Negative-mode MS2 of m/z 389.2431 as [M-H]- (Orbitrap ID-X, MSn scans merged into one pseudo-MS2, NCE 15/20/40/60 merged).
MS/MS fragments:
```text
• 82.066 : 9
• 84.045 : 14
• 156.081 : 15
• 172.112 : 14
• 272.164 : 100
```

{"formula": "C22H34N2O4", "fragments": "272.164 C17H22NO2-, 172.112 C12H14N-, 156.081 C11H10N-", "smiles": "COC(=O)CCCNC(=O)C(CC(C)C)NC(=O)c1ccc(C(C)(C)C)cc1"}
